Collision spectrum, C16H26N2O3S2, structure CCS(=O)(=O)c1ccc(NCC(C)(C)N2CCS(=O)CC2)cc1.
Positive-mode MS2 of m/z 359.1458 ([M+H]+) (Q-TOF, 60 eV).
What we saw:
92.0500 ... 22 (C6H6N+); 105.0701 ... 23; 106.0660 ... 79 (C7H8N+); 115.0547 ... 34; 117.0577 ... 214; 120.0481 ... 39 (C4H10NOS+); 130.0656 ... 21; 131.0734 ... 61; 132.0812 ... 1000; 146.0971 ... 71 (C10H12N+); 147.1048 ... 662 (C10H13N+); 212.0743 ... 31 (C10H14NO2S+)
